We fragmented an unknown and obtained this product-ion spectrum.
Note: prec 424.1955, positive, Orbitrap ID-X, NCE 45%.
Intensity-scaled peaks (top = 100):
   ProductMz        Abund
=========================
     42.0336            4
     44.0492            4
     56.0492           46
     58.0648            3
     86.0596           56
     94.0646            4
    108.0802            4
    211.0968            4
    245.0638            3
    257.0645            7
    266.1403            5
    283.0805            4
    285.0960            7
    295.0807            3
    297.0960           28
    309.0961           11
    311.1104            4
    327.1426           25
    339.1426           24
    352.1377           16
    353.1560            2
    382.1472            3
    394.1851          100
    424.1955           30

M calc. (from [M+H]+): 424.1955 - 1.0073 = 423.1882 Da
Of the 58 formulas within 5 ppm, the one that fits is C20H24F3N5O2 (0.0 ppm, RDBE 10).
Major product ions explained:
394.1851 C19H23F3N5O+, loss of formaldehyde (CH2O)
327.1426 C15H18F3N4O+, loss of C5H7NO
297.0960 C13H12F3N4O+, loss of C7H13NO
86.0596 C4H8NO+, loss of C16H17F3N4O
56.0492 C3H6N+, loss of C17H19F3N4O2
Fragment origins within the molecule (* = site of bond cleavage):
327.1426 *C1C(*)C1c1cc(-c2cnc(N)c(OC(F)(F)F)c2)nn1C(C)C
297.0960 *C(*)c1cc(-c2cnc(N)c(OC(F)(F)F)c2)nn1C(C)C
The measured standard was DLK-IN-1 (C20H24F3N5O2), SMILES c1(N)ncc(-c2cc(C3C4CN(C5COC5)CC43)n(C(C)C)n2)cc1OC(F)(F)F.
